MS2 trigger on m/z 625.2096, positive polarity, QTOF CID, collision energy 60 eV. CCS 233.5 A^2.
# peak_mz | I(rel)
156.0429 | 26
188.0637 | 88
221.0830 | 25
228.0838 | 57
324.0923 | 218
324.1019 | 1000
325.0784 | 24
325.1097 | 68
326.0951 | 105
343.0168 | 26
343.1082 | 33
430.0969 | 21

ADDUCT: [2M+Na]+
NEUTRAL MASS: 301.1096
FORMULA: C12H19N3O4S
GROUPS: amide, methoxy, sulfonamide, benzene ring
SMILES: CN(CC(=O)Nc1cccc(OC)c1)S(=O)(=O)N(C)C
